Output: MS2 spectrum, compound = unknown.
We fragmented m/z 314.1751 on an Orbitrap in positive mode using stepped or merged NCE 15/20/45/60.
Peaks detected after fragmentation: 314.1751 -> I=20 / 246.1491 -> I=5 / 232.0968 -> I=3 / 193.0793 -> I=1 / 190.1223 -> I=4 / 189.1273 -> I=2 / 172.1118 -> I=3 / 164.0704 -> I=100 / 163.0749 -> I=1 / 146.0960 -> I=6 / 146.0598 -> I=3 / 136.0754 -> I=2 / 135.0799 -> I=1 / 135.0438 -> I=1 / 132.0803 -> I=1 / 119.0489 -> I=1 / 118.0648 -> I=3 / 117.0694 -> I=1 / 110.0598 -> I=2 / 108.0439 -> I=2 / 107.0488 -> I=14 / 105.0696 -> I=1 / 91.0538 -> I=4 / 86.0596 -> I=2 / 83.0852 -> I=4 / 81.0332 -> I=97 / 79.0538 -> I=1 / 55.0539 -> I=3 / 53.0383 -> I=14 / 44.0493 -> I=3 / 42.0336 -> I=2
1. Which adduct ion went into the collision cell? [M+H]+
2. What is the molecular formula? C19H23NO3
3. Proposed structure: C1CCCCC1c1ccc(OCC(=O)NCc2ccco2)cc1
